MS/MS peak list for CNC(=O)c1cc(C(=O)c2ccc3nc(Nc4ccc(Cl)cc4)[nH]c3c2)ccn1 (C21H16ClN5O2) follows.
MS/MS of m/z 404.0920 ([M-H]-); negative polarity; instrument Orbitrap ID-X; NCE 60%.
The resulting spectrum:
- <151.0056, 4>
- <205.0631, 6>
- <217.0396, 3>
- <236.0687, 16>
- <237.0766, 27>
- <240.0317, 11>
- <241.0395, 21>
- <311.0919, 17>
- <345.0527, 5>
- <347.0684, 100>
